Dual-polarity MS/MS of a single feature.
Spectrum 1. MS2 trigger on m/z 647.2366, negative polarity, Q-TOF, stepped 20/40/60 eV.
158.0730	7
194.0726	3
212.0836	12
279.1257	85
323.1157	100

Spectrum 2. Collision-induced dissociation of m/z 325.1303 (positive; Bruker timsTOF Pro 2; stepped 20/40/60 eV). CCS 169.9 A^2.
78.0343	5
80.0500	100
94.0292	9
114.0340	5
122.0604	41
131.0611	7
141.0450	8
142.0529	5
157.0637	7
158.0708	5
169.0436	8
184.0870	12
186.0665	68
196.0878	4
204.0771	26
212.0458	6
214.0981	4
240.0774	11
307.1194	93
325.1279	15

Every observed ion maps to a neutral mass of 324.1219 from 647.2366 as [2M-H]-, 324.1230 from 325.1303 as [M+H]+.
- What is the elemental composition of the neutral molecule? C17H16N4O3
- Peak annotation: from the [M+H]+ precursor, 307.1194 C17H15N4O2+, 204.0771 C10H10N3O2+, 186.0665 C10H8N3O+, 122.0604 C7H8NO+, 80.0500 C5H6N+
- Can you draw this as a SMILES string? c1(-n2ccc(C(=O)O)n2)cccc(NC(=O)CCn2cccc2)c1
